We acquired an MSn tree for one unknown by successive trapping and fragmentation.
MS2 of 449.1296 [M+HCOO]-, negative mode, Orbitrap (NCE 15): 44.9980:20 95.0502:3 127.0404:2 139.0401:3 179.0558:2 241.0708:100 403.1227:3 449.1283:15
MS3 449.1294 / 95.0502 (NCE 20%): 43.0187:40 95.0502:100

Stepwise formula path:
C18H25O13-, minus C12H18O12 gives C6H7O-
Chemical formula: C17H24O11
Compound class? Terpene glycosides
Which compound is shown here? Hastatoside
In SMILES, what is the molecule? COC(=O)C1=COC(OC2OC(CO)C(O)C(O)C2O)C2C(C)CC(=O)C12O
Predominant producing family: Verbenaceae
